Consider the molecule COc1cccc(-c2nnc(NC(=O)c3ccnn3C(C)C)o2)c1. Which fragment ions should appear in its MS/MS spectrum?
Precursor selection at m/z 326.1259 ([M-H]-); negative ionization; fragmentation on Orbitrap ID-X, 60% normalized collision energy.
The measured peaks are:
[67.0300]=21 / [119.0502]=2 / [135.0313]=83 / [160.0279]=14 / [175.0515]=11 / [177.0784]=100
